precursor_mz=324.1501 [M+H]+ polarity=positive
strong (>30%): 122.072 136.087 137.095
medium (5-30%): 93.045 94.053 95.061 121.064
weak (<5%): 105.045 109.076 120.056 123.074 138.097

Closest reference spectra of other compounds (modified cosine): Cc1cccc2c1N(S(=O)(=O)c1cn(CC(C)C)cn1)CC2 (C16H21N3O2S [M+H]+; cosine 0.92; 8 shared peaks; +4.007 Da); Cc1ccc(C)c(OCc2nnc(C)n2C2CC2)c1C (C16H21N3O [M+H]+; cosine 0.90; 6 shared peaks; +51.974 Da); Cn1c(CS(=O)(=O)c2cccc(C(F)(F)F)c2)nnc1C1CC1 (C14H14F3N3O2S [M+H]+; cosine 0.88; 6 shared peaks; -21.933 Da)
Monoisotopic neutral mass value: 323.1416
Composition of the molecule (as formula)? C14H21N5O2S
Identify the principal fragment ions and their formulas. 136.087 C7H10N3+, 122.072 C6H8N3+, 95.061 C5H7N2+, 94.053 C5H6N2+, 93.045 C5H5N2+
SMILES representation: CC(C)Cn1cnc(S(=O)(=O)Nc2ccc(N(C)C)cn2)c1
Instrument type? Bruker timsTOF Pro 2
Which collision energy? 60 eV
